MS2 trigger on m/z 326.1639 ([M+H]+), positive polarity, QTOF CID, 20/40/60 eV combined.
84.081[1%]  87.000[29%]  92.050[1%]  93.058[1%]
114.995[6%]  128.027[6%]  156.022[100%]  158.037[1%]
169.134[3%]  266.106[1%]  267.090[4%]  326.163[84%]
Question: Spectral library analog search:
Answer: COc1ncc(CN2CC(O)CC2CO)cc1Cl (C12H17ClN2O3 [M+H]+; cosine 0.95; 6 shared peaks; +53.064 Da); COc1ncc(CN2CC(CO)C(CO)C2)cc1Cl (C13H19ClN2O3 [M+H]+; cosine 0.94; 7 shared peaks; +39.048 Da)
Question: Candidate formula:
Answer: C16H24ClN3O2
Question: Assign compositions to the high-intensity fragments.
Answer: 267.090 C13H16ClN2O2+, 156.022 C7H7ClNO+, 128.027 C6H7ClN+
Question: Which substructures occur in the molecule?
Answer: amide; methoxy; tertiary amine; pyridine; piperidine; aryl chloride
Question: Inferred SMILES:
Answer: COc1ncc(CN2CCCC(C(=O)NC(C)C)C2)cc1Cl
